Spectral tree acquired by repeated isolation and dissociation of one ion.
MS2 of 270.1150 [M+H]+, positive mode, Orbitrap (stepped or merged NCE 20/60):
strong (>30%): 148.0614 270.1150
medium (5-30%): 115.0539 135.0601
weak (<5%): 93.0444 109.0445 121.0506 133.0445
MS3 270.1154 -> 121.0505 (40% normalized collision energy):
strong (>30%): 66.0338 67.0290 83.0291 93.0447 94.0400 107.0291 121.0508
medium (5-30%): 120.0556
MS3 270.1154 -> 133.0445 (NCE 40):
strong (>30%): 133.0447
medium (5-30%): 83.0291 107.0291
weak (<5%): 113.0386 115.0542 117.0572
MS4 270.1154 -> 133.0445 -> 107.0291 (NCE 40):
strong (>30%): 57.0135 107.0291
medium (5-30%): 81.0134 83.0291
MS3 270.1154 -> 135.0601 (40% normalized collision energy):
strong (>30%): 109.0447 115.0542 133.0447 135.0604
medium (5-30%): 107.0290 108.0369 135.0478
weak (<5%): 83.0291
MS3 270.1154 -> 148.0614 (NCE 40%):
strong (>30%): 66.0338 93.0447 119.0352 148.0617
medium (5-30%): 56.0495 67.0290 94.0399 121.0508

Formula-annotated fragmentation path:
C14H13FN5+ -(C9H8FN)-> C5H5N4+
C14H13FN5+ -(C5H7N5)-> C9H6F+ -(C2H2)-> C7H4F+
C14H13FN5+ -(C5H5N5)-> C9H8F+
C14H13FN5+ -(C8H7F)-> C6H6N5+
1. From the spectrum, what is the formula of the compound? C14H12FN5
2. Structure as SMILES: N1(c2ncnc3[nH]ncc23)CCc2cccc(F)c2C1
3. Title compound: 8-fluoro-2-{1H-pyrazolo[3,4-d]pyrimidin-4-yl}-1,2,3,4-tetrahydroisoquinoline
